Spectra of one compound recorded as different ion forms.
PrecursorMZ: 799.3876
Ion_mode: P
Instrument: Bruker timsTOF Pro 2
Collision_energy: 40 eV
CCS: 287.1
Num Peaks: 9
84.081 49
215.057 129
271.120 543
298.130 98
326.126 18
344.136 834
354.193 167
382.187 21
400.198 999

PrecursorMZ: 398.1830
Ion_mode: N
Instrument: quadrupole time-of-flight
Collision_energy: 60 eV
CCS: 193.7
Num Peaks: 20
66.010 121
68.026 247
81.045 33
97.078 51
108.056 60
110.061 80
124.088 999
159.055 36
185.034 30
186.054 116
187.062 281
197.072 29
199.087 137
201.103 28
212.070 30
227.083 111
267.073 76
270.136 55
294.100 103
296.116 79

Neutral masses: 399.1902 from 799.3876 as [2M+H]+; 399.1903 from 398.1830 as [M-H]-.
{"formula": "C20H25N5O4", "fragments": "from the [2M+H]+ precursor, 400.198 C20H26N5O4+, 354.193 C19H24N5O2+, 298.130 C15H16N5O2+, 271.120 C14H15N4O2+, 215.057 C10H7N4O2+", "name": "1-[3-(1-tert-butyl-1H-1,2,4-triazole-3-amido)benzoyl]piperidine-2-carboxylic acid", "smiles": "CC(C)(C)n1cnc(C(=O)Nc2cccc(C(=O)N3CCCCC3C(=O)O)c2)n1"}
